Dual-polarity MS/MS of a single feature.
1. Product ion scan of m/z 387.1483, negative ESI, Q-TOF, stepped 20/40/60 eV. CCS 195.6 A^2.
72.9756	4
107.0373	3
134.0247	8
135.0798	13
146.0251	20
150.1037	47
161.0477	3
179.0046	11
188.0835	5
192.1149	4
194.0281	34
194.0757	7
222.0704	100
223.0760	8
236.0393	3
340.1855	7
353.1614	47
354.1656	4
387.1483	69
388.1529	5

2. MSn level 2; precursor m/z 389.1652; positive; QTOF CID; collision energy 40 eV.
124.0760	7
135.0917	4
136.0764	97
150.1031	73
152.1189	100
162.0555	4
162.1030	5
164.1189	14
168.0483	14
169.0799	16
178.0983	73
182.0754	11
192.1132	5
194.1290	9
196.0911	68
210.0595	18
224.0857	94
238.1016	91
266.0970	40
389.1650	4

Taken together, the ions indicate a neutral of 388.1556 from 387.1483 as [M-H]-, 388.1579 from 389.1652 as [M+H]+.
1. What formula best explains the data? C19H24N4O3S
2. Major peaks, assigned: from the [M+H]+ precursor, 238.1016 C11H16N3OS+, 224.0857 C10H14N3OS+, 152.1189 C8H14N3+, 150.1031 C8H12N3+, 136.0764 C8H10NO+
3. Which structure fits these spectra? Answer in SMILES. COc1ccc(NC(=O)CSCC(=O)Nc2c3c(nn2C)CCCC3)cc1
